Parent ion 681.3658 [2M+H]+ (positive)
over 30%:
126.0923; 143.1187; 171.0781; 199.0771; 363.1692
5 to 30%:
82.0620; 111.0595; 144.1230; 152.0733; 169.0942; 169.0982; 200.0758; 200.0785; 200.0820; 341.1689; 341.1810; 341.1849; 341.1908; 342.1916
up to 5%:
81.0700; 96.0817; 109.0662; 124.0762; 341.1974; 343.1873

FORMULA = C20H24N2O3
FRAGMENTS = 341.1849 C20H25N2O3+, 199.0771 C13H11O2+, 169.0982 C8H13N2O2+, 152.0733 C8H10NO2+, 143.1187 C7H15N2O+, 126.0923 C7H12NO+, 124.0762 C7H10NO+, 96.0817 C6H10N+
GROUPS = amide; benzene ring; piperidine; furan
SMILES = NC(=O)CC1CCN(C(=O)Cc2coc3cc4c(cc23)CCC4)CC1
INSTRUMENT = Bruker timsTOF Pro 2
COLLISION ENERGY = 60 eV
CCS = 258.7
